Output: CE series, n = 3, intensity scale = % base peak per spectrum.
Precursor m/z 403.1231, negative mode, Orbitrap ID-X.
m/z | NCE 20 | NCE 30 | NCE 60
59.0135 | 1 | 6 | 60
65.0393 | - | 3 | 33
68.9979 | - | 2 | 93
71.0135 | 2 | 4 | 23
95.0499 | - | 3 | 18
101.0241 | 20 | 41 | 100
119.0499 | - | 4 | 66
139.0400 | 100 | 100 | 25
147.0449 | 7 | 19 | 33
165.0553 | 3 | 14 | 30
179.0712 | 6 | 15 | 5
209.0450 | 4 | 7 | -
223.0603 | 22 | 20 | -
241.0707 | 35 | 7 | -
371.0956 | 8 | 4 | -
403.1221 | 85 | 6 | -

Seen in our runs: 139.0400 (C7H7O3-) tops the low-energy scan, 101.0241 (C4H5O3-) tops the high-energy scan.
Adduct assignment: [M-H]-. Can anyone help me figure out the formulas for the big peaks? 241.0707 C11H13O6-, 223.0603 C11H11O5-, 179.0712 C10H11O3-, 165.0553 C9H9O3-, 147.0449 C9H7O2-, 139.0400 C7H7O3-, 119.0499 C8H7O-, 101.0241 C4H5O3-. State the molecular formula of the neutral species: C17H24O11. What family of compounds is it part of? Terpene glycosides. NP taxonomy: Terpenoids > Monoterpenoids. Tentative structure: COC(=O)C1=COC(OC2OC(CO)C(O)C(O)C2O)C2C(C(=O)O)CCC12. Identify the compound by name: 11-Methylforsythide. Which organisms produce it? Forsythia europaea.
